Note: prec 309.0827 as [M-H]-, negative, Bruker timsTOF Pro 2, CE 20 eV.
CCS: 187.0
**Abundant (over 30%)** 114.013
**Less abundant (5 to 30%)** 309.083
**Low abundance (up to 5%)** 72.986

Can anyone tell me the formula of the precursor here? C13H14FN4O2S-
Interpreted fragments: 114.013 C3H4N3S-
m/z 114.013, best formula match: C3H4N3S-
Which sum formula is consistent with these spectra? C13H15FN4O2S
Ring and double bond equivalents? 8
Molecule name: 1-[1-(3-fluoro-4-methoxyphenyl)ethyl]-3-(5-methyl-1,3,4-thiadiazol-2-yl)urea
SMILES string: n1nc(NC(=O)NC(C)c2ccc(OC)c(F)c2)sc1C
